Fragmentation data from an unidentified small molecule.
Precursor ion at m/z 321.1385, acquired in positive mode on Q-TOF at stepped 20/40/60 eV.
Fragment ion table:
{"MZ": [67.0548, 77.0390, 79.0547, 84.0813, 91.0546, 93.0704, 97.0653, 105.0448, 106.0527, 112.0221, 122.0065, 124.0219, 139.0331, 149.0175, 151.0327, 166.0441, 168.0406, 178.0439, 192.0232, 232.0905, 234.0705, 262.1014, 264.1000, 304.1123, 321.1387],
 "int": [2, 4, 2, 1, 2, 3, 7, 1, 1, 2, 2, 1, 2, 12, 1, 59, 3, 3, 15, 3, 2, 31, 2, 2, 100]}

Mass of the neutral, [M+H]+ basis: 321.1385 - 1.0073 = 320.1312 Da
Formula: C15H20N4O2S, +1.6 ppm, RDBE 8 (one of 47 candidates at 10 ppm).
Which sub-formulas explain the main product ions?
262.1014 C13H16N3OS+, loss of C2H5NO
166.0441 C7H8N3S+, loss of C8H13NO2
149.0175 C7H5N2S+, loss of C8H16N2O2
97.0653 C6H9O+, loss of C9H12N4OS
77.0390 C6H5+, loss of C9H16N4O2S
Explained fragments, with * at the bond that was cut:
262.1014 *C(Nc1ncnc2c(C)csc12)C1CCOCC1
166.0441 *Nc1ncnc2c(C)csc12
149.0175 *c1ncnc2c(C)csc12
97.0653 *C(*)C1CCOCC1
Name: 3-({7-methylthieno[3,2-d]pyrimidin-4-yl}amino)-3-(oxan-4-yl)propanamide; Formula: C15H20N4O2S; SMILES: Cc1csc2c(NC(CC(N)=O)C3CCOCC3)ncnc12
